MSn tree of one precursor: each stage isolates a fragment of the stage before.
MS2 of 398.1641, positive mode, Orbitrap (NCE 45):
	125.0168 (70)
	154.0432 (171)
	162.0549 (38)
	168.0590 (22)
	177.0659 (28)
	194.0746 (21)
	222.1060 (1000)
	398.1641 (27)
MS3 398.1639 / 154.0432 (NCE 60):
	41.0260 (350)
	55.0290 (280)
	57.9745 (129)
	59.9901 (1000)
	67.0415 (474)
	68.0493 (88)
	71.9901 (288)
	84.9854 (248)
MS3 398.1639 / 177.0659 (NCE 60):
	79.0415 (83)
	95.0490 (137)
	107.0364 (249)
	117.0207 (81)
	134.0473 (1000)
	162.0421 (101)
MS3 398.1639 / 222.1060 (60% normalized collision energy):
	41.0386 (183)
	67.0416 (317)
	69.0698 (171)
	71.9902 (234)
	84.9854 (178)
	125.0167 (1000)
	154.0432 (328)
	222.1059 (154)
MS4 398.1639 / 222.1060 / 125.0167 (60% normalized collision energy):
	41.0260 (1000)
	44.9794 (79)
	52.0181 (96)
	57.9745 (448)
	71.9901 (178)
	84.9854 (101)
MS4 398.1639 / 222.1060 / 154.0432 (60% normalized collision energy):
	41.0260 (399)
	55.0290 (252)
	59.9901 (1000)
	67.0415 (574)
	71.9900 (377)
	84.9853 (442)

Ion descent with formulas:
C20H24N5O2S+, minus C14H16N2O2 gives C6H8N3S+
C20H24N5O2S+, minus C11H15N3S gives C9H9N2O2+
C20H24N5O2S+, minus C9H8N2O2 gives C11H16N3S+, minus C6H11N gives C5H5N2S+
C20H24N5O2S+, minus C9H8N2O2 gives C11H16N3S+, minus C5H8 gives C6H8N3S+
Question: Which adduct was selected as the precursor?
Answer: [M+H]+
Question: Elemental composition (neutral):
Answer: C20H23N5O2S
Question: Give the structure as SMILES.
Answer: COc1ccc2c(=O)n(CC3CCN(c4nnc(C5CC5)s4)CC3)cnc2c1
